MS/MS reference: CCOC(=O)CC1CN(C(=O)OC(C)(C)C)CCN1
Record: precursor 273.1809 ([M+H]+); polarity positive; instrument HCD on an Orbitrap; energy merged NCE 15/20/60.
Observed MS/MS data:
intermediate (5-30%): 56.0493 [C3H6N+] 57.0697 [C4H9+] 83.0601 [C4H7N2+] 85.0283 [C4H5O2+] 129.0656 [C5H9N2O2+]
dominant (30-100%): 85.0757 [C4H9N2+] 173.1284 [C8H17N2O2+] 217.1182 [C9H17N2O4+]
